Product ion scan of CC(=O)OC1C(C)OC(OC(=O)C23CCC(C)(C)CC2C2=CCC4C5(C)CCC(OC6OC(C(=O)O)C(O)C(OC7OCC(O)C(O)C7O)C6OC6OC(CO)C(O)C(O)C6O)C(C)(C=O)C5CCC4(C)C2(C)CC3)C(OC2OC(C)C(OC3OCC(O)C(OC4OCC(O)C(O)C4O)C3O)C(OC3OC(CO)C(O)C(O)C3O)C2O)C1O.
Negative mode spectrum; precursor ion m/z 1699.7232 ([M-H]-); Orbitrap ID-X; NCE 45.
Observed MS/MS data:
intense	71.0135 [C3H3O2-] / 89.0241 [C3H5O3-] / 113.0240 [C5H5O3-] / 469.3317
